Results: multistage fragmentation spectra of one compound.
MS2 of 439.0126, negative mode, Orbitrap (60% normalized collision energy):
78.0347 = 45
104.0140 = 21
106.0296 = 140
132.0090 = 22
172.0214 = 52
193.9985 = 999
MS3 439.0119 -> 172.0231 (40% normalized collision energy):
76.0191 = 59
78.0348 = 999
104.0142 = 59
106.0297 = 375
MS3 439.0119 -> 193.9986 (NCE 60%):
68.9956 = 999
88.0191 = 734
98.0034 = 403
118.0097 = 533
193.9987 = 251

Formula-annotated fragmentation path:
C16H9ClF5N2O5- -(C9H5F2NO5)-> C7H4ClF3N-
1. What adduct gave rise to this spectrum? [M+HCOO]-
2. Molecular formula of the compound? C15H8ClF5N2O3
3. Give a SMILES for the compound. O=C(Nc1ccc2c(c1)OC(F)(F)O2)Nc1ccc(Cl)c(C(F)(F)F)c1
